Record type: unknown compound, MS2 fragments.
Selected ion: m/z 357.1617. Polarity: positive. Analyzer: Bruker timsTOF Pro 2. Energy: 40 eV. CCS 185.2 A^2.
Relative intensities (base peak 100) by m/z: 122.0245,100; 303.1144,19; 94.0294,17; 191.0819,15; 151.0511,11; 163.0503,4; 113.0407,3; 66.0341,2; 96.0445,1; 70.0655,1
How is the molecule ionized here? [M+H]+. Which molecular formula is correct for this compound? C20H21FN2O3. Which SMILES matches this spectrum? O=C(c1ccnc(OC2CCC2)c1)N1CCC(Oc2cccc(F)c2)C1.
